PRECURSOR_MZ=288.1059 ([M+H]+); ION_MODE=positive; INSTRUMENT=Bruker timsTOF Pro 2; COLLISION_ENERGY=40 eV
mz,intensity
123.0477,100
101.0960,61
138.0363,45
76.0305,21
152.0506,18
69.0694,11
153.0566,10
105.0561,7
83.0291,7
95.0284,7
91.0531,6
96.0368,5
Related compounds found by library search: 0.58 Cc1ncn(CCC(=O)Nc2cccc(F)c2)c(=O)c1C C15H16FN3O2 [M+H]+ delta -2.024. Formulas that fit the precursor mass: C13H18FNO3S (-1.8 ppm), C8H22ClN5S2 (-6.6 ppm), C8H13F4N5O2 (-6.7 ppm), C9H14FN7OS (+7.5 ppm), C10H17ClF3N3O (-9.1 ppm); 31 CHNOPSFCl formulas within 10 ppm. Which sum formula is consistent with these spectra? C13H18FNO3S. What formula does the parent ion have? C13H19FNO3S+. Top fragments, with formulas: 95.0284 C6H4F+, 91.0531 C7H7+, 83.0291 C5H4F+, 76.0305 C6H4+, 69.0694 C5H9+. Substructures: methoxy; sulfonamide; benzene ring; aryl fluoride. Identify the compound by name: N-cyclohexyl-4-fluoro-3-methoxybenzene-1-sulfonamide. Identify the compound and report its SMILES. COc1cc(S(=O)(=O)NC2CCCCC2)ccc1F.
